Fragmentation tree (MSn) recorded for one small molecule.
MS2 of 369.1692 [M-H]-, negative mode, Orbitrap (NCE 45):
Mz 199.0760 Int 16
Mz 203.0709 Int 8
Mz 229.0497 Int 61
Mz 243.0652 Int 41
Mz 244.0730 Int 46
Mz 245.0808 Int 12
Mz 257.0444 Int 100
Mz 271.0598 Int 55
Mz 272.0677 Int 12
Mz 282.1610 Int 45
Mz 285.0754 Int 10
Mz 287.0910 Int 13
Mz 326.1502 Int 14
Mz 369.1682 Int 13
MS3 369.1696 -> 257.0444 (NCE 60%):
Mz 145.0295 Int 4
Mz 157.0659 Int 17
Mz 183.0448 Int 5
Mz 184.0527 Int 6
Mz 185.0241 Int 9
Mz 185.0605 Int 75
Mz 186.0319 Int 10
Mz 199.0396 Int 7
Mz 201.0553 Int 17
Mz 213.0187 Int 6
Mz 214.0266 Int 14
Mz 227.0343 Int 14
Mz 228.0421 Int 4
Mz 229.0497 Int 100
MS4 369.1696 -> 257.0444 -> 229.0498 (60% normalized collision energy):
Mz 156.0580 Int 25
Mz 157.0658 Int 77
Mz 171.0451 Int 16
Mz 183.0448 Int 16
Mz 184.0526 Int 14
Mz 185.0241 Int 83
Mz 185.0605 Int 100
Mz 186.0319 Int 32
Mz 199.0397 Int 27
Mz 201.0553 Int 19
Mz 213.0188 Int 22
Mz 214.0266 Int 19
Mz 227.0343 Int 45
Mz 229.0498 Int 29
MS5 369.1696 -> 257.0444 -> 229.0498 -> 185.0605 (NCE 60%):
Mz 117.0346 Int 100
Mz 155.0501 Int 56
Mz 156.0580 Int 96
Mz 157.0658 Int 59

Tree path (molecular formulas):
C22H25O5- -(C8H16)-> C14H9O5- -(CO)-> C13H9O4- -(CO2)-> C12H9O2-
State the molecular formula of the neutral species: C22H26O5
Proposed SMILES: CC1(CCC=C(C)C)c2c(O)cc3c(c2OC1C)C(=O)C(C)=C(OC)C3=O
Any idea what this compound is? Furaquinocin C
